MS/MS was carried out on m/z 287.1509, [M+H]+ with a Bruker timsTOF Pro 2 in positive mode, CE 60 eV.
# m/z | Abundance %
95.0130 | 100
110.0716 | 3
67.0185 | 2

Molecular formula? C15H18N4O2. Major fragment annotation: 95.0130 C5H3O2+. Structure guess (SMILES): CN(c1cccnn1)C1CCN(C(=O)c2ccoc2)CC1.
